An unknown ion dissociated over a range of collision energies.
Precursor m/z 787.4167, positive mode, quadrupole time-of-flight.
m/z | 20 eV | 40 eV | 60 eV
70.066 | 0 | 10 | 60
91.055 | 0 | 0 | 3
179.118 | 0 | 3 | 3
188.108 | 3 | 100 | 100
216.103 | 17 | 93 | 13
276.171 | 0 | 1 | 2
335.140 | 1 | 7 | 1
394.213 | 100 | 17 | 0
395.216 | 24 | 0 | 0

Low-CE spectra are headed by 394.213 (C23H28N3O3+); high-CE spectra are headed by 188.108 (C12H14NO+).
Q: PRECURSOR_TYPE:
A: [2M+H]+
Q: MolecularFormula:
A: C23H27N3O3
Q: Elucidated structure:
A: CC(C)NC(=O)c1ccc(NC(=O)C2CCCN2C(=O)Cc2ccccc2)cc1
Q: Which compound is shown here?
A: 1-(2-phenylacetyl)-N-{4-[(propan-2-yl)carbamoyl]phenyl}pyrrolidine-2-carboxamide
